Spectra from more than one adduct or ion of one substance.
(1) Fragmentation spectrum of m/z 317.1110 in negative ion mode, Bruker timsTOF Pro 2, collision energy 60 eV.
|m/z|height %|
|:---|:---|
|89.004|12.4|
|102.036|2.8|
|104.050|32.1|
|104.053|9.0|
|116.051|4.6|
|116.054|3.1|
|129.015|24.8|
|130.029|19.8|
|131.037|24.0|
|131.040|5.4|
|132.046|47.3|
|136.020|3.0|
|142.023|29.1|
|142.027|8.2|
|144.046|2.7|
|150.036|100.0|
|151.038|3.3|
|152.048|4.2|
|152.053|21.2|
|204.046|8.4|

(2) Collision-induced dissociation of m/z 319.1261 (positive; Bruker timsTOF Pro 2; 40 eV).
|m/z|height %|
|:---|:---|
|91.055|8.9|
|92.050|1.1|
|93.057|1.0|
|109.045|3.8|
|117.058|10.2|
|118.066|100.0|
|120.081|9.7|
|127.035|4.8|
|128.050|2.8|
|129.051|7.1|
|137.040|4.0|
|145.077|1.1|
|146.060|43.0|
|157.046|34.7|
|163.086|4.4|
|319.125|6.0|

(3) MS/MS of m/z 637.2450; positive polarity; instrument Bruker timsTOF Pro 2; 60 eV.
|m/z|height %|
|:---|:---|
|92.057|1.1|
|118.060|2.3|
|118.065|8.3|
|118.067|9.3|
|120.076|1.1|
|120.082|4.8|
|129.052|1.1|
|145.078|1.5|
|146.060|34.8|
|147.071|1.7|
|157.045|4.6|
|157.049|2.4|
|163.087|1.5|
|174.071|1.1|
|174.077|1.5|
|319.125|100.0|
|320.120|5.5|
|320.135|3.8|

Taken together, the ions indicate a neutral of 318.1183 from 317.1110 as [M-H]-; 318.1188 from 319.1261 as [M+H]+; 318.1189 from 637.2450 as [2M+H]+.
{"formula": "C17H16F2N2O2", "fragments": "from the [M-H]- precursor, 150.036 C8H5FNO-, 132.046 C8H6NO-, 116.051 C8H6N-, 104.050 C7H6N-", "smiles": "C1(C(=O)NCCc2c(F)cc(O)cc2F)CC1c1cccnc1"}
